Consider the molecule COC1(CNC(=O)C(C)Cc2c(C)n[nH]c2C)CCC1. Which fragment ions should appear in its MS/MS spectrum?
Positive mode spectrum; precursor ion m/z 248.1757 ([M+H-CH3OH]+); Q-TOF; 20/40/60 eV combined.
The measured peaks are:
strong (>30%): 109.0765 [C6H9N2+]
medium (5-30%): 248.1758 [C14H22N3O+] 165.1026 [C9H13N2O+] 84.0812 [C5H10N+] 68.0500 [C4H6N+]
weak (<5%): 140.1078 [C8H14NO+] 137.1077 [C8H13N2+]
